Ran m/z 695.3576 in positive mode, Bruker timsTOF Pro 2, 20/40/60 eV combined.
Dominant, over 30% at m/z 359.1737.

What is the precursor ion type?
[2M+Na]+
Deduce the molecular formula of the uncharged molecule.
C21H24N2O2
Which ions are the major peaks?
359.1737 C21H24N2NaO2+
